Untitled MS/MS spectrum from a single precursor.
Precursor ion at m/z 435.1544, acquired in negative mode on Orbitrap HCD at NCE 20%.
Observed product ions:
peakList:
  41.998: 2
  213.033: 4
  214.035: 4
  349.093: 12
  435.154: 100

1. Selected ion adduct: [M-H]-
2. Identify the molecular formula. C22H26F2N2O3S
3. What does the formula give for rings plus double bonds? 10
4. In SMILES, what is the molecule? CC(=O)Nc1sc2c(c1C(c1ccc(OC(F)F)cc1)N1CCOCC1)CCCC2
5. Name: N-{3-[[4-(difluoromethoxy)phenyl](4-morpholinyl)methyl]-4,5,6,7-tetrahydro-1-benzothien-2-yl}acetamide
